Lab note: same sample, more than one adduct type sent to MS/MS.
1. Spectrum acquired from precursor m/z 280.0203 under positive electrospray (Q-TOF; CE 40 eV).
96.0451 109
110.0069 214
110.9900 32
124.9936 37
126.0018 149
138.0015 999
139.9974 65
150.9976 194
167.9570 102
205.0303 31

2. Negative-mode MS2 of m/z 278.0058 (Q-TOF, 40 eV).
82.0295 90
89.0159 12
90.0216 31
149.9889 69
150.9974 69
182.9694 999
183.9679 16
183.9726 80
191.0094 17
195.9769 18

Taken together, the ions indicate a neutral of 279.0130 from 280.0203 as [M+H]+, 279.0131 from 278.0058 as [M-H]-.
FORMULA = C11H9N3O2S2
FRAGMENTS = from the [M-H]- precursor, 182.9694 C6H3N2OS2-; 150.9974 C6H3N2OS-; 149.9889 C6H2N2OS-; 82.0295 C4H4NO-
SMILES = c1csc2nc(SCc3cc(C)on3)[nH]c(=O)c12
